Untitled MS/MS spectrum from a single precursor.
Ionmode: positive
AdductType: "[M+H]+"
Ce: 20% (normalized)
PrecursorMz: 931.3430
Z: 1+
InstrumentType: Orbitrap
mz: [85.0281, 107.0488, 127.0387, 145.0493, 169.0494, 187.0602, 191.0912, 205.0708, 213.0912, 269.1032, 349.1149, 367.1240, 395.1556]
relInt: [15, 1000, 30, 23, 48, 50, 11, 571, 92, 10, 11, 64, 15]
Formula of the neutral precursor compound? C42H58O23
Putative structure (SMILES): CC(=O)OCC1OC(OC(CC(=O)OCc2ccc(OC3OC(CO)C(O)C(O)C3O)cc2)(CC(C)C)C(=O)OCc2ccc(OC3OC(CO)C(O)C(O)C3O)cc2)C(O)C(O)C1O
Which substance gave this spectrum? Gymnoside III
